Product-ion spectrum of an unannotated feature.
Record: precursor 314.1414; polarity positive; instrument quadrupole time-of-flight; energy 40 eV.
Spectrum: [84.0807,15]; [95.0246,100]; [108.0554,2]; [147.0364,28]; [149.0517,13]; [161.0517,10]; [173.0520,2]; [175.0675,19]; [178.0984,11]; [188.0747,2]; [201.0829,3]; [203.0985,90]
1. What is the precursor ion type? [M+H]+
2. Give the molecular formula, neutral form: C16H16FN5O
3. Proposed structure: N#Cc1ccc(N2CCCC(NC(=O)c3cn[nH]c3)C2)c(F)c1
